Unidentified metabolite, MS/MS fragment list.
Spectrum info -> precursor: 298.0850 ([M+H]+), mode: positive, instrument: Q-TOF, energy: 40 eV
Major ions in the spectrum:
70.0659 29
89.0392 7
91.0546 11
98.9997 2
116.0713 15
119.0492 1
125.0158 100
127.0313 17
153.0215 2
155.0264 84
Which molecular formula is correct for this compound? C14H16ClNO4. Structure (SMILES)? COc1cccc(Cl)c1CC(=O)N1CCCC1C(=O)O.
